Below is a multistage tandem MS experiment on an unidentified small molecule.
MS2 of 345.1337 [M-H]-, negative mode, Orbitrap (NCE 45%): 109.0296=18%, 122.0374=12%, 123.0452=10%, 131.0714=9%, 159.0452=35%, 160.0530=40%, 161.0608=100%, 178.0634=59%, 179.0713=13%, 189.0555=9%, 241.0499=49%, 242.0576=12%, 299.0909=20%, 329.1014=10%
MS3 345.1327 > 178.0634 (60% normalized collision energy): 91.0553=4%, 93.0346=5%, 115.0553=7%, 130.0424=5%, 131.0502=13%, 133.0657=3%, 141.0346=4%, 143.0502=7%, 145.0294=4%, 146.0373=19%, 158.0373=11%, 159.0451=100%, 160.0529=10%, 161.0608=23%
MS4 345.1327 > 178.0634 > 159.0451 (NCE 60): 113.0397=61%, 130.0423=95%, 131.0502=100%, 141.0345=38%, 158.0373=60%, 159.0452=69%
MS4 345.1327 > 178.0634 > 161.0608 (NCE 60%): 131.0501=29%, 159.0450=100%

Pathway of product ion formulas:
C19H21O6- -(C9H11O3)-> C10H10O3- -(H3O)-> C10H7O2-
C19H21O6- -(C9H11O3)-> C10H10O3- -(HO)-> C10H9O2-
1. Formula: C19H22O6
2. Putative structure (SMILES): COc1cc(CC2COC(c3ccc(O)c(O)c3)C2CO)ccc1O
3. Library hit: Taxiresinol
4. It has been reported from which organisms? Taxus wallichiana, Taxus cuspidata, Taxus baccata
